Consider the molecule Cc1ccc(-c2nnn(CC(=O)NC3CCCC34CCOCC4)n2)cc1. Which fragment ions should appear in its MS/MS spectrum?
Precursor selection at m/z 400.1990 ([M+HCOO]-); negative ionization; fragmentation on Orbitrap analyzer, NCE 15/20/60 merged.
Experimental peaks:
Large, 30-100% at m/z 354.1929 [C19H24N5O2-], 173.0824, 44.9977.
Medium, 5-30% at m/z 116.0501.
